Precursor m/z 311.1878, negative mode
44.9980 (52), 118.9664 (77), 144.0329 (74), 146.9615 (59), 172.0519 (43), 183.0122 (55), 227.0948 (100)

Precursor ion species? [M-H]-. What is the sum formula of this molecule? C18H24N4O. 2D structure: O=C(c1c[nH]c2ncccc12)N1CCN(C2CCCCC2)CC1. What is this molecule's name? 1-CYCLOHEXYL-4-{1H-PYRROLO[2,3-B]PYRIDINE-3-CARBONYL}PIPERAZINE. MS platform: Orbitrap ID-X. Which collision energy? NCE 75%.
